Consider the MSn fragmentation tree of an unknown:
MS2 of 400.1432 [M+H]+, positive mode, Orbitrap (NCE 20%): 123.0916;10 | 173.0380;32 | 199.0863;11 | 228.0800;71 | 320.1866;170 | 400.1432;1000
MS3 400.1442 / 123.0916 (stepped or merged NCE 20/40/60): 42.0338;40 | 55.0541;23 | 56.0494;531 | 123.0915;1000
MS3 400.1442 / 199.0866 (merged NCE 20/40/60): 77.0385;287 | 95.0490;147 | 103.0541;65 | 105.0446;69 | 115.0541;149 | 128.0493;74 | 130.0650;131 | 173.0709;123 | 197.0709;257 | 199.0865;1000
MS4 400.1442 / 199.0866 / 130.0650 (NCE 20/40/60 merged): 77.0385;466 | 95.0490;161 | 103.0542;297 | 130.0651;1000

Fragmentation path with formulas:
C19H22N5O3S+, minus C7H11N3O2S gives C12H11N2O+
Formula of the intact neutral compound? C19H21N5O3S. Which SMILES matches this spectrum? Cc1nn(C)c(C)c1S(=O)(=O)N1CC(n2nc(-c3ccccc3)ccc2=O)C1.
